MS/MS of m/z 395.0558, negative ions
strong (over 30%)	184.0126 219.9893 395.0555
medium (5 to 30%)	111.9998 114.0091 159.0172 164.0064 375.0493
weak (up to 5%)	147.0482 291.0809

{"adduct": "[M-H]-", "candidate_formulas": "C10H15F3N2O11 (+0.7 ppm), C14H16ClF3N4O2S (-1.0 ppm), C18H13F4N2O2P (-5.1 ppm); 230 CHNOPSFCl formulas within 10 ppm", "formula": "C14H16ClF3N4O2S", "fragments": "375.0493 C14H14ClF2N4O2S-; 219.9893 C7H2ClF3N3-; 184.0126 C7HF3N3-", "rdbe": "7", "smiles": "c1(C(F)(F)F)cc(Cl)c2nnc(CNS(=O)(=O)CCC3CCC3)n2c1", "instrument": "Bruker timsTOF Pro 2", "collision_energy": "20/40/60 eV combined", "ccs": "184.8"}
